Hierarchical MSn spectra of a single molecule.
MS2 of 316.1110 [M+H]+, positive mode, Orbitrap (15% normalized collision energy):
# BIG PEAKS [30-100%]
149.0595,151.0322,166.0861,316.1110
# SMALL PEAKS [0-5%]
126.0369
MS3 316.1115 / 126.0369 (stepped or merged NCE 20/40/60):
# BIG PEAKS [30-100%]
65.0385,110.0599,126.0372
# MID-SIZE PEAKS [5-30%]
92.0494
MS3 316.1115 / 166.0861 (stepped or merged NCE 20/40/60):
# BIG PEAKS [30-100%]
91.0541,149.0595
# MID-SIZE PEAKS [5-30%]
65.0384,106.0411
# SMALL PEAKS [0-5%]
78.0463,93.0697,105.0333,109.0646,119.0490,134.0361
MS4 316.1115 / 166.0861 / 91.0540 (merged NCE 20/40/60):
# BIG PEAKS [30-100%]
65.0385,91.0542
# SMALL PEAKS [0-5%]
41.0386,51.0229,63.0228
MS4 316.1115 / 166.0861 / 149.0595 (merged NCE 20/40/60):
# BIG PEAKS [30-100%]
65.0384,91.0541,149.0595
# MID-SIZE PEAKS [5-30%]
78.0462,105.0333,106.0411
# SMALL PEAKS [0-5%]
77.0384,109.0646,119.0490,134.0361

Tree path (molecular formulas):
C16H18N3O2S+, minus C7H6N2S gives C9H12NO2+, minus C2H5NO2 gives C7H7+
C16H18N3O2S+, minus C7H6N2S gives C9H12NO2+, minus H3N gives C9H9O2+
FORMULA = C16H17N3O2S
SMILES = COc1c(C)cccc1C(=O)NC(=S)Nc1cccc(C)n1
